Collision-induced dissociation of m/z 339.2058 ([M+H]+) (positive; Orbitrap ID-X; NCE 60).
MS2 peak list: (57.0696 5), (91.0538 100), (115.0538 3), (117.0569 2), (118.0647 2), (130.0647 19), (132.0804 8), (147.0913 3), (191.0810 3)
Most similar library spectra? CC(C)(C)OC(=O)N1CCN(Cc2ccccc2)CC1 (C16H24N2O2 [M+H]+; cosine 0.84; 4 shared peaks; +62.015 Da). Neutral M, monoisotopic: 338.1994. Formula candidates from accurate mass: C16H27ClN6 (-0.1 ppm), C21H26N2O2 (-2.7 ppm), C13H28ClFN6O (-3.5 ppm), C19H25F3N2 (+4.6 ppm); 14 CHNOPSFCl formulas within 5 ppm. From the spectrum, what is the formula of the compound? C21H26N2O2. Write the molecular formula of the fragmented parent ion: C21H27N2O2+. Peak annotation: 132.0804 C9H10N+, 130.0647 C9H8N+, 91.0538 C7H7+. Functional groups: tertiary amine, carbamate, benzene ring. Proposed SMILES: c1cccc(CN2Cc3cccc(CNC(=O)OC(C)(C)C)c3C2)c1. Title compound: N-BOC-(2-Benzylisoindolin-4-yl)methanamine.
